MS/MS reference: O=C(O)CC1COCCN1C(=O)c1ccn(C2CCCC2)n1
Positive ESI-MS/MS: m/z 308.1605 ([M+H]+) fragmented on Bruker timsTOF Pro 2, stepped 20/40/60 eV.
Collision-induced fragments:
(86.0607,22);(95.0242,1000);(163.0869,833);(180.0763,23);(181.0972,78);(206.1286,63);
(248.1391,256);(290.1502,112);(308.1605,308)
Collision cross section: 172.6
